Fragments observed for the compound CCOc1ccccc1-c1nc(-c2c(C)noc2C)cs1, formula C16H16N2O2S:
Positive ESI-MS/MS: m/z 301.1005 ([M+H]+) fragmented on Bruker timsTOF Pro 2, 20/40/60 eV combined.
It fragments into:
MAJOR:
301.102 [C16H17N2O2S+]
MODERATE:
273.070 [C14H13N2O2S+],272.062 [C14H12N2O2S+],229.044 [C12H9N2OS+],204.049 [C11H10NOS+],120.045
MINOR:
243.023,231.059 [C12H11N2OS+],203.037,202.035 [C11H8NOS+],154.033,137.007,113.007,112.022,85.011
Collision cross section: 166.8
